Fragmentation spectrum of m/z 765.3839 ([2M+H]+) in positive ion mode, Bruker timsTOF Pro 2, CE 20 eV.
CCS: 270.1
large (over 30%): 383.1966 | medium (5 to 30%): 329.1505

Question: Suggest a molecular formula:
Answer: C22H26N2O4
Question: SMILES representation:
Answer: CCNC(=O)c1ccc(C)c(NC(=O)c2ccc(OC)cc2OCC2CC2)c1
